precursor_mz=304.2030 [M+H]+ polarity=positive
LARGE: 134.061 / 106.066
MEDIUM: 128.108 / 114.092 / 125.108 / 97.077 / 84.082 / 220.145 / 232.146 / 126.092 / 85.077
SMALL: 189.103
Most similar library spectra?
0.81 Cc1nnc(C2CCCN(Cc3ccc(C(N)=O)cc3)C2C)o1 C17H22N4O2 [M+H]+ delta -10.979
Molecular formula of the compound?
C17H25N3O2
Double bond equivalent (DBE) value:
7
2D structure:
C1COCCC1N1CCN(Cc2ccc(C(N)=O)cc2)CC1
Best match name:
4-{[4-(oxan-4-yl)piperazin-1-yl]methyl}benzamide
Instrument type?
Bruker timsTOF Pro 2
Which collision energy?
40 eV
CCS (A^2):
182.7
